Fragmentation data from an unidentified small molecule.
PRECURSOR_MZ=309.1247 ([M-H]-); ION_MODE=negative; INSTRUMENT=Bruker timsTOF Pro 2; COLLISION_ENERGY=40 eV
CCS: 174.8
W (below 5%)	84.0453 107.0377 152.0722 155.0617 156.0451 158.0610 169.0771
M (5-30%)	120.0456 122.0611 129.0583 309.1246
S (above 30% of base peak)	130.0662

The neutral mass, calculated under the [M-H]- assumption, is 309.1247 + 1.0073 = 310.1320 Da.
Formula: C18H18N2O3, +0.8 ppm, RDBE 11 (one of 40 candidates at 10 ppm).
Here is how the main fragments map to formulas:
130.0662 C9H8N-, loss of C9H9NO3
129.0583 C9H7N-, loss of C9H10NO3
122.0611 C7H8NO-, loss of C11H9NO2
120.0456 C7H6NO-, loss of C11H11NO2
Likely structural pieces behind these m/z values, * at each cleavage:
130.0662 *c1c(C)[nH]c2ccccc12
129.0583 *c1c(C)[nH]c2ccccc12
Pretty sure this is Cc1[nH]c2ccccc2c1C(=O)N1CCOC(c2ccco2)C1 - formula checks out as C18H18N2O3.
